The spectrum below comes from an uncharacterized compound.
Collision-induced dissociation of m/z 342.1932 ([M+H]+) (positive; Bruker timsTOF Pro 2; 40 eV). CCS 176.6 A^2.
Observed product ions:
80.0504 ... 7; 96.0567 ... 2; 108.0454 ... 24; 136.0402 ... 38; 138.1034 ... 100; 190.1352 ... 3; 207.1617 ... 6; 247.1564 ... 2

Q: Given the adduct [M+H]+, what is the neutral mass? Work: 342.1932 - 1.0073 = 341.1859 Da.
10 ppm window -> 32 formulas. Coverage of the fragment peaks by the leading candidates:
C15H24FN5O3 -1.2 ppm, 100%
C18H23N5O2 +2.2 ppm, 100%
C13H24ClN9 +4.7 ppm, 100%
C17H27NO6 +6.1 ppm, 100%
Same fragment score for C18H23N5O2 and C13H24ClN9; reported formula C18H23N5O2 (error +2.2 ppm, RDBE 10).
Candidate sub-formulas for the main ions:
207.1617 C11H19N4+, loss of C7H5NO2
138.1034 C7H12N3+, loss of C11H12N2O2
136.0402 C7H6NO2+, loss of C11H18N4
108.0454 C6H6NO+, loss of C12H18N4O
80.0504 C5H6N+, loss of C13H18N4O2
Explained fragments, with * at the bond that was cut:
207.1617 *N1CCCC1c1nnc2n1CCCCC2
138.1034 *c1nnc2n1CCCCC2
136.0402 *C(=O)Cn1ccccc1=O
108.0454 *Cn1ccccc1=O
Solution: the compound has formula C18H23N5O2 and SMILES O=C(Cn1ccccc1=O)N1CCCC1c1nnc2n1CCCCC2.
